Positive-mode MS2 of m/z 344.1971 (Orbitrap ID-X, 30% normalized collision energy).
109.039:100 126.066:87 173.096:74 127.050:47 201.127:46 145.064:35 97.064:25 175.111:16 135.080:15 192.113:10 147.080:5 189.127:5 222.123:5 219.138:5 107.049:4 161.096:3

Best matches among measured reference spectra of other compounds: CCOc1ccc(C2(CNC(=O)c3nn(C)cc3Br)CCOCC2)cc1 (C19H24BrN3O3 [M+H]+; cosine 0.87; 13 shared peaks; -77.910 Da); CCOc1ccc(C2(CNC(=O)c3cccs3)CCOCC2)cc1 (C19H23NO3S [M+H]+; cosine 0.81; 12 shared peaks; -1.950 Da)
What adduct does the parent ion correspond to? [M+H]+
Theoretical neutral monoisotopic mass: 343.1896
Elemental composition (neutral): C19H25N3O3
Main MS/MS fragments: 173.096 C12H13O+, 126.066 C5H8N3O+, 109.039 C5H5N2O+
How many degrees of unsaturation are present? 9
SMILES: CCOc1ccc(C2(CNC(=O)c3ccn(C)n3)CCOCC2)cc1
Common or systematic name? N-{[4-(4-ethoxyphenyl)oxan-4-yl]methyl}-1-methyl-1H-pyrazole-3-carboxamide
